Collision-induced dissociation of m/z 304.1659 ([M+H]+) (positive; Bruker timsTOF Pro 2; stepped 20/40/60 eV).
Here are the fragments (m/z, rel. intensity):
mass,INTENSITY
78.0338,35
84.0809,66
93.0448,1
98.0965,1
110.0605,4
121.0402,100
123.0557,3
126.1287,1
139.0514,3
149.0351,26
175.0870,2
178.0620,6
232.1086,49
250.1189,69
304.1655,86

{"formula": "C16H21N3O3", "smiles": "NC(=O)c1ccc(C(=O)N2CCCC(OCC3CC3)C2)nc1", "name": "6-[3-(cyclopropylmethoxy)piperidine-1-carbonyl]pyridine-3-carboxamide"}
